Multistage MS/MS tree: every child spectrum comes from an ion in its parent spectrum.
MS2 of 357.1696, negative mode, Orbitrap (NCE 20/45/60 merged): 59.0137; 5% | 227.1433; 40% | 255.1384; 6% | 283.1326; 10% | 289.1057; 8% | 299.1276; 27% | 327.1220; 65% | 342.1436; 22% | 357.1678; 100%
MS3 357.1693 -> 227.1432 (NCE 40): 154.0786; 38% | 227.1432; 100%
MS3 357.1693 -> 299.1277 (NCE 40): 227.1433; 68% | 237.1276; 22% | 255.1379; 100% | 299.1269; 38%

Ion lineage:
C21H25O5- -(C3H6O)-> C18H19O4-
Q: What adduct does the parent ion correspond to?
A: [M-H]-
Q: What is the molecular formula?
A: C21H26O5
Q: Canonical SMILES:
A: c1(O)c2cc(c(OC)c1OC)CCCCC(O)CCc1ccc(O)c-2c1
